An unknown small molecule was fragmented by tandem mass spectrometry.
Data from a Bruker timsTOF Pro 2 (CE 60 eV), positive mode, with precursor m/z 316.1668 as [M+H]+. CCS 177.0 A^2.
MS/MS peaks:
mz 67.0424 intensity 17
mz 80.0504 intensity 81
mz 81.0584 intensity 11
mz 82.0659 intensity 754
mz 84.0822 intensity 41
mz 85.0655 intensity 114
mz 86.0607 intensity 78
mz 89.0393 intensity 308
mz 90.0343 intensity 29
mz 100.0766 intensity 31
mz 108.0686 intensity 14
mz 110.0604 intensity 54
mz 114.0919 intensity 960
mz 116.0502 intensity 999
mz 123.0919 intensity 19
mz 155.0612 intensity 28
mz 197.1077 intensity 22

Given [M+H]+, one obtains M = 316.1668 - 1.0073 = 315.1595 Da.
Accurate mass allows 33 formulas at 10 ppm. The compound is C17H21N3O3 (+3.9 ppm, 9 rings plus double bonds).
Observed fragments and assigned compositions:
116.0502 C8H6N+, loss of C9H16N2O3
114.0919 C6H12NO+, loss of C11H10N2O2
89.0393 C7H5+, loss of C10H17N3O3
86.0607 C4H8NO+, loss of C13H14N2O2
85.0655 C5H9O+, loss of C12H13N3O2
82.0659 C5H8N+, loss of C12H14N2O3
80.0504 C5H6N+, loss of C12H16N2O3
These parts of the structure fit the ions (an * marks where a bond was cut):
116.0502 *Cc1ccc(C#N)cc1
114.0919 *N1CCCC1(*)COC
89.0393 *Cc1ccc(*)cc1
Structure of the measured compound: 1-[2-(4-cyanophenyl)acetyl]-2-(methoxymethyl)-N-methylpyrrolidine-2-carboxamide, C17H21N3O3, C1CN(C(=O)Cc2ccc(C#N)cc2)C(COC)(C(=O)NC)C1.
